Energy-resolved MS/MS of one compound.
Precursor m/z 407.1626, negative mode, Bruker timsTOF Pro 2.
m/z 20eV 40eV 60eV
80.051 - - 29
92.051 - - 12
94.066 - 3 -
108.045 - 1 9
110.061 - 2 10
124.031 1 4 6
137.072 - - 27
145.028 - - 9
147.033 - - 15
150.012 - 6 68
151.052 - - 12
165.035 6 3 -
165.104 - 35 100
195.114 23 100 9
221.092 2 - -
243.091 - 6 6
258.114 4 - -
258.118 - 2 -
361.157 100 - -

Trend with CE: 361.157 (C19H22FN2O4-) dominant early, 165.104 (C9H13N2O-) dominant late.
Q: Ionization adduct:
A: [M+HCOO]-
Q: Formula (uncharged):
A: C19H23FN2O4
Q: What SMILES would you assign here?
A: COc1ccc(CC(=O)N2C(C(=O)NC3CC3)CC3OCCC32)c(F)c1
